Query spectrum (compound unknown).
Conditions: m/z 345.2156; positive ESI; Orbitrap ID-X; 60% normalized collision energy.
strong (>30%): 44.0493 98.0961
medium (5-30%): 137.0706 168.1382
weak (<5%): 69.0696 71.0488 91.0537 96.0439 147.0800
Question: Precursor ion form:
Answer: [M+H]+
Question: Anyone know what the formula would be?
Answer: C20H28N2O3
Question: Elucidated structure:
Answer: CCCC(=O)N1CCCC(COc2ccc(C(=O)NC3CC3)cc2)C1
Question: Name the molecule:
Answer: 4-[(1-BUTANOYLPIPERIDIN-3-YL)METHOXY]-N-CYCLOPROPYLBENZAMIDE
